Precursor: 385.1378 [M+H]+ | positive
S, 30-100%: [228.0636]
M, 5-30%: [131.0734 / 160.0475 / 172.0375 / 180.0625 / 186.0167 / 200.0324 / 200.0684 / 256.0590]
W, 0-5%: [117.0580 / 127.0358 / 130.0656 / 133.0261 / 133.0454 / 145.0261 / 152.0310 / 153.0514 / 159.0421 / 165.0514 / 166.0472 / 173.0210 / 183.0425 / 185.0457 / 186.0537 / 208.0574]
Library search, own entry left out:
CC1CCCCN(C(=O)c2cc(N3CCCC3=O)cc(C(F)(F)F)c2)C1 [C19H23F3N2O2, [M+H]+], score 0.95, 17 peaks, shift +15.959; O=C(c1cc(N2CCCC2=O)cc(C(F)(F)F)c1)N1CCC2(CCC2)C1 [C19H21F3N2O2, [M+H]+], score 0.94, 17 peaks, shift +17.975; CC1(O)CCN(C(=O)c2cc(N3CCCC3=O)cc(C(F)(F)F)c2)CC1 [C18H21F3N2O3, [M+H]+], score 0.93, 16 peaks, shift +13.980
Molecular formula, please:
C18H19F3N2O4
Deduced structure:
O=C(O)C1CCCN(C(=O)c2cc(N3CCCC3=O)cc(C(F)(F)F)c2)C1
Give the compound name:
(3S)-1-[3-(2-oxopyrrolidin-1-yl)-5-(trifluoromethyl)benzoyl]piperidine-3-carboxylic acid
Instrument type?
Bruker timsTOF Pro 2
CE:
60 eV
CCS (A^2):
186.4
